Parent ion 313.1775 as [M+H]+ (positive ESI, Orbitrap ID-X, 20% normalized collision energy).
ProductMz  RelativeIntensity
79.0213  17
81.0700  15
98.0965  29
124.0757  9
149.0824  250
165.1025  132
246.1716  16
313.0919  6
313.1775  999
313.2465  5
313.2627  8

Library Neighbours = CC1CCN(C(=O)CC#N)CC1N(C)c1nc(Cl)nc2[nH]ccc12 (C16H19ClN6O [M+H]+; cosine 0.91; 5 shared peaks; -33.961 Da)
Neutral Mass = 312.1699
Candidate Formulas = C18H23F3O (+0.4 ppm), C16H20N6O (+1.2 ppm), C13H21FN6O2 (-2.5 ppm), C15H24F4O2 (-3.3 ppm), C14H30FO2PS (+4.5 ppm); 15 CHNOPSFCl formulas within 5 ppm
Formula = C16H20N6O
Smiles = CC1CCN(C(=O)CC#N)CC1N(C)c1ncnc2[nH]ccc12
Name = Tofacitinib
